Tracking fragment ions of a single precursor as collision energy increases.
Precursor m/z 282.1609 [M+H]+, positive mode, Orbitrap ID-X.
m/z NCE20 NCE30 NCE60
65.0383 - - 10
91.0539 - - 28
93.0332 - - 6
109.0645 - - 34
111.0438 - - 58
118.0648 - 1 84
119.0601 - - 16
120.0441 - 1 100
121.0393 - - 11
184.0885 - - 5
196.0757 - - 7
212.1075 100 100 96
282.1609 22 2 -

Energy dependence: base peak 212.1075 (C14H14NO+) at low CE -> 120.0441 (C7H6NO+) at high CE.
{"formula": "C17H19N3O", "smiles": "Cc1ccc(N(CC2=NCCN2)c2cccc(O)c2)cc1", "name": "phentolamine"}
